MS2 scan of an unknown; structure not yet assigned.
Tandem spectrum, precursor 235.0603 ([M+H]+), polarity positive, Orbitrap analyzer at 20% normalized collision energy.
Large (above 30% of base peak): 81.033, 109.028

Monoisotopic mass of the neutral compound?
234.0528
PRECURSOR_FORMULA:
C12H11O5+
Base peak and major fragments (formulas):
109.028 C6H5O2+, 81.033 C5H5O+
Calculated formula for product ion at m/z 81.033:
C5H5O+
What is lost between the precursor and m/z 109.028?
C6H6O3
Which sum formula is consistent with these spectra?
C12H10O5
Rings/DBs:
8
So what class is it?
Organic oxygen compounds > Organooxygen compounds
Please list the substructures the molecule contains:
aldehyde, furan
Inferred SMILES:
c1cc(C=O)oc1COCc1ccc(C=O)o1
Identified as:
Cirsiumaldehyde
